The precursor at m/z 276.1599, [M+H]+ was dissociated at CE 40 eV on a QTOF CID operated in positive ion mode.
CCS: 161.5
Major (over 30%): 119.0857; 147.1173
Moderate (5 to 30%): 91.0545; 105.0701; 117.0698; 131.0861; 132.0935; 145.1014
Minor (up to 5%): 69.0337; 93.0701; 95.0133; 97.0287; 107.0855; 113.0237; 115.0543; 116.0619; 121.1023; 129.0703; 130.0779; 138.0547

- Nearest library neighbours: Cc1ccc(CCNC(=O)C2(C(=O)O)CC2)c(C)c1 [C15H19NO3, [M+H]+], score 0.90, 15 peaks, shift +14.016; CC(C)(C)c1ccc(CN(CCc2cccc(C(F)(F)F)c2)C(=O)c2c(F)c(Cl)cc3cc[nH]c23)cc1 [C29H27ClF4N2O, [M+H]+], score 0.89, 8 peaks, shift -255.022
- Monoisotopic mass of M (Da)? 275.1521
- Which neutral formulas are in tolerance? C16H21NO3 (+1.7 ppm), C13H22FNO4 (-2.4 ppm), C9H18FN7O2 (+7.4 ppm); 9 CHNOPSFCl formulas within 10 ppm
- Which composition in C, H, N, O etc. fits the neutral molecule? C16H21NO3
- Can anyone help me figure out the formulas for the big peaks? 147.1173 C11H15+; 145.1014 C11H13+; 119.0857 C9H11+
- Indicative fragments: 91.0545 = benzyl/tropylium
- Structure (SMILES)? Cc1cc(C)c(CCNC(=O)C2(C(=O)O)CC2)c(C)c1
